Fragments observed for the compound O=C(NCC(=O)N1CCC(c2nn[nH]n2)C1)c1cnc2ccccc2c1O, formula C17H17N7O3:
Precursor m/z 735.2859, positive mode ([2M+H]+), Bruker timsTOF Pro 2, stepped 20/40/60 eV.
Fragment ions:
140.094:50[C5H10N5+] 172.040:189[C10H6NO2+] 201.067:465[C11H9N2O2+] 229.062:910[C12H9N2O3+] 368.147:999[C17H18N7O3+] 735.286:24
